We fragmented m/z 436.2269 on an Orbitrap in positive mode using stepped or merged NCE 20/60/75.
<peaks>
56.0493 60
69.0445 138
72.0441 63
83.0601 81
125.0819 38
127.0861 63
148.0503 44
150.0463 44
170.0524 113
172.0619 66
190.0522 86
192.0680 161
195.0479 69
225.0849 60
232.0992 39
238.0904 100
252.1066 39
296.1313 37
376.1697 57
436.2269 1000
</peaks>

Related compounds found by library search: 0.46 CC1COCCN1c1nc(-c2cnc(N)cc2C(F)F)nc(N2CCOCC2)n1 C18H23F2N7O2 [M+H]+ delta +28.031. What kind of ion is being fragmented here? [M+H]+. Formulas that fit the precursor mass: C20H27F2N7O2 (+0.4 ppm), C15H33N9O2S2 (-0.6 ppm), C25H29F4NO (+2.5 ppm), C12H34FN9O3S2 (-3.2 ppm); 58 CHNOPSFCl formulas within 5 ppm. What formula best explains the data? C20H27F2N7O2. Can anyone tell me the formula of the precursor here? C20H28F2N7O2+. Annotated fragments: 376.1697 C17H20F2N7O+; 172.0619 C8H6N5+; 72.0441 C3H6NO+; 56.0493 C3H6N+. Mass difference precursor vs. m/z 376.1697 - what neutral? C3H8O. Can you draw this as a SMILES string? CC1COCCN1c1nc(-c2cnc(N)cc2C(F)F)nc(N2C(C)COCC2C)n1.
